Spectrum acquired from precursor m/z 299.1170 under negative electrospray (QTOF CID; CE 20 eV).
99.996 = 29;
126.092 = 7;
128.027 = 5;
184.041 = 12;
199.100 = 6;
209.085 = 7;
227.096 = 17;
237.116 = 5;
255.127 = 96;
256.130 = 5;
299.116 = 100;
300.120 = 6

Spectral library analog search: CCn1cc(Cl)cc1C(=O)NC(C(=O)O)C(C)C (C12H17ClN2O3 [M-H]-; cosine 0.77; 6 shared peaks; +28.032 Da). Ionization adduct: [M-H]-. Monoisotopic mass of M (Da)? 300.1241. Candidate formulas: C14H21ClN2O3 (+0.7 ppm), C10H22FN2O5P (-2.5 ppm), C12H20ClF3N2O (+8.8 ppm); 36 CHNOPSFCl formulas within 10 ppm. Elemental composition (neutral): C14H21ClN2O3. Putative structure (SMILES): CCn1cc(Cl)cc1C(=O)N(CC(=O)O)CC(C)(C)C.
